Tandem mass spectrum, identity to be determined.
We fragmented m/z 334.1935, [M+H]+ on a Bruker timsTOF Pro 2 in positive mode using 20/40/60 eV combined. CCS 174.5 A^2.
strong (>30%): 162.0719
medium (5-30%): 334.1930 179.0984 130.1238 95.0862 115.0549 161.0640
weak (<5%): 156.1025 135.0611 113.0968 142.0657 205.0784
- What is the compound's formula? C18H24FN3O2
- Annotated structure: c12cc(F)ccc1[nH]cc2CCNC(=O)NCC1CCOC(C)C1
